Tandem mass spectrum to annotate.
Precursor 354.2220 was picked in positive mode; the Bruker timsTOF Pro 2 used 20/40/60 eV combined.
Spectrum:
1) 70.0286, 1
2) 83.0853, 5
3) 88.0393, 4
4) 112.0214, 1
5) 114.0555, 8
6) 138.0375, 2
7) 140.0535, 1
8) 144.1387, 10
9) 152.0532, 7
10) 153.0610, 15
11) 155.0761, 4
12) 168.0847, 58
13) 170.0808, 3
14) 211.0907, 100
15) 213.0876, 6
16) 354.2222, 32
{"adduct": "[M+H]+", "formula": "C18H31N3O2S", "smiles": "CC(C)CC1COCCN1C(=O)NCCc1nc(C(C)(C)C)cs1"}
